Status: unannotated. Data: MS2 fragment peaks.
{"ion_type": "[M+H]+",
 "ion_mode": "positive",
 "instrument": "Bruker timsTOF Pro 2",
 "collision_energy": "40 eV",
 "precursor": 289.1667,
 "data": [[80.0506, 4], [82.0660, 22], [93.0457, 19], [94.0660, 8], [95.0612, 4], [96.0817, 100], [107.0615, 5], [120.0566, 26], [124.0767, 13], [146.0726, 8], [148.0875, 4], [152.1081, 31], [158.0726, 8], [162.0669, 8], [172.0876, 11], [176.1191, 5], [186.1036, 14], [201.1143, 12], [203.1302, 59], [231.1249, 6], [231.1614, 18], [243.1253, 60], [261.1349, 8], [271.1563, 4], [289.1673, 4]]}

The [M+H]+ assignment implies a neutral mass of 289.1667 - 1.0073 = 288.1594 Da.
The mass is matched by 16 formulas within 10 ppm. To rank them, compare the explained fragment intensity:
C15H20N4O2 +2.8 ppm, 100%
C8H17FN10O +8.1 ppm, 96%
C13H25N2O3P -3.0 ppm, 93%
C10H18F2N8 -9.8 ppm, 75%
C14H25ClN2O2 -3.6 ppm, 74%
In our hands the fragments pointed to C15H20N4O2: +2.8 ppm, RDBE 8.
MS2 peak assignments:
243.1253 C13H15N4O+, loss of ethanol (C2H6O)
231.1614 C13H19N4+, loss of C2H2O2
203.1302 C11H15N4+, loss of C4H6O2
186.1036 C11H12N3+, loss of C4H9NO2
152.1081 C9H14NO+, loss of C6H7N3O
124.0767 C7H10NO+, loss of C8H11N3O
120.0566 C6H6N3+, loss of C9H15NO2
96.0817 C6H10N+, loss of C9H11N3O2
82.0660 C5H8N+, loss of C10H13N3O2
The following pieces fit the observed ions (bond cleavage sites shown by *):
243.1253 *CC(=O)N1CCC(c2nnc3ccccn23)CC1
203.1302 *N1CCC(c2nnc3ccccn23)CC1
186.1036 *CCC(CC*)c1nnc2ccccn12
124.0767 *CC(=O)N1CCC(*)CC1
Formula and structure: C15H20N4O2; CCOCC(=O)N1CCC(c2nnc3ccccn23)CC1
